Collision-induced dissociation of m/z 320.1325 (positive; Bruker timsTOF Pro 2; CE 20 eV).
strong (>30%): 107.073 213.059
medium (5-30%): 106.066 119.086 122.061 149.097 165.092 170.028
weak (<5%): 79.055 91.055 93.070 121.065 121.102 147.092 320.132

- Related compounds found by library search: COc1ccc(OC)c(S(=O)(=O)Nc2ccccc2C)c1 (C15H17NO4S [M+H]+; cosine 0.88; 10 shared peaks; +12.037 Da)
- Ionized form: [M+H]+
- Provide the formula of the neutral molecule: C17H21NO3S
- Annotate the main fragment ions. 213.059 C10H13O3S+; 170.028 C7H8NO2S+; 149.097 C10H13O+; 121.102 C9H13+; 119.086 C9H11+; 107.073 C7H9N+; 106.066 C7H8N+
- From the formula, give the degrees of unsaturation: 8
- Functional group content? methoxy, aniline nitrogen, sulfonamide, benzene ring
- SMILES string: COc1ccc(C(C)C)cc1S(=O)(=O)Nc1ccccc1C
- Library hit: 2-methoxy-N-(2-methylphenyl)-5-(propan-2-yl)benzene-1-sulfonamide
